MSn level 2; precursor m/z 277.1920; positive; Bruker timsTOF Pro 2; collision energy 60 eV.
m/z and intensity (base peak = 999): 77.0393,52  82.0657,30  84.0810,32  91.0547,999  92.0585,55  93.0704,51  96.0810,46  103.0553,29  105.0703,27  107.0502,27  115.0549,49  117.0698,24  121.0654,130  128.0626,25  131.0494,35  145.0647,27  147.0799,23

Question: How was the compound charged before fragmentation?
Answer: [M+H]+
Question: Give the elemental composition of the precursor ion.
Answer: C16H25N2O2+
Question: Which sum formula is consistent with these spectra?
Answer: C16H24N2O2
Question: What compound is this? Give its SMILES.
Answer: CNC(=O)CN1CCCC(Cc2ccccc2OC)C1
